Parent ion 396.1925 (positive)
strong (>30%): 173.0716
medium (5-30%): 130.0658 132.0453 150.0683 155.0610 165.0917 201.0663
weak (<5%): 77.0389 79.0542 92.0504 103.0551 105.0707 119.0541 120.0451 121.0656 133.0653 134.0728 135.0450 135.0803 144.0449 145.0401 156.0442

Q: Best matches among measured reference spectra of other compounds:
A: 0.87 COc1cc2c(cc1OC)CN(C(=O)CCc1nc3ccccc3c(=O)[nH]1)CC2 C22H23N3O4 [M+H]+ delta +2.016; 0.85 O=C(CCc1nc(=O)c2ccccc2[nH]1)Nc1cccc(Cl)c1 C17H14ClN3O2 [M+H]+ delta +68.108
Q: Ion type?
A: [M+H]+
Q: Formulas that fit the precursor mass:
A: C12H29ClF3N7S (+1.6 ppm), C22H25N3O4 (+1.8 ppm), C21H30ClNO4 (-2.8 ppm), C14H29F4N3O3S (-3.4 ppm), C20H22FN7O (-4.5 ppm); 83 CHNOPSFCl formulas within 10 ppm
Q: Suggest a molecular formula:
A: C22H25N3O4
Q: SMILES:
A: N(C)(CCc1ccc(OC)c(OC)c1)C(=O)CCc1nc2ccccc2c(=O)[nH]1
Q: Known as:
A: N-[2-(3,4-dimethoxyphenyl)ethyl]-N-methyl-3-(4-oxo-3,4-dihydroquinazolin-2-yl)propanamide
Q: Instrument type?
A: Bruker timsTOF Pro 2
Q: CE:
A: 60 eV
Q: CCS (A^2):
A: 181.6
